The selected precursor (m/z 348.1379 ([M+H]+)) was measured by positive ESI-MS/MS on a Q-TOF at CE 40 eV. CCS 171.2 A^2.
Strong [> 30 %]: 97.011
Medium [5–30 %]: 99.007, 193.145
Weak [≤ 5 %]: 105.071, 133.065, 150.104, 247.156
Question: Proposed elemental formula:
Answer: C17H21N3O3S
Question: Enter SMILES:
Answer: CC(C(=O)NC(N)=O)N(C)Cc1ccc(OCc2cccs2)cc1
